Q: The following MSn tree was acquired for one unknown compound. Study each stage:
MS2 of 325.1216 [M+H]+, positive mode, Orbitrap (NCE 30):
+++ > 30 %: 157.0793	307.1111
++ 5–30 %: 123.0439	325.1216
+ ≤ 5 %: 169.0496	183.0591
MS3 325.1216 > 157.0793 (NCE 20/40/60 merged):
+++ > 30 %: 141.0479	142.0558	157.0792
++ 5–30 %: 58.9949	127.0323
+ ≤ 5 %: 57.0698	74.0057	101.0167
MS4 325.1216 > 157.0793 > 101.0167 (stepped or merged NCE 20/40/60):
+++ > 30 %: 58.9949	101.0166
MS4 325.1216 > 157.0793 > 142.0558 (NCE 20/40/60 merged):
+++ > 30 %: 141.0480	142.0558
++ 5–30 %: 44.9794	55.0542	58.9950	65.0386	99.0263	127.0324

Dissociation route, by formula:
C15H21N2O4S+ -(C8H8O4)-> C7H13N2S+ -(C4H8)-> C3H5N2S+
C15H21N2O4S+ -(C8H8O4)-> C7H13N2S+ -(CH3)-> C6H10N2S+
{"formula": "C15H20N2O4S", "smiles": "CC(C)(C)c1csc(NC(=O)C2C3CCC(O3)C2C(=O)O)n1"}
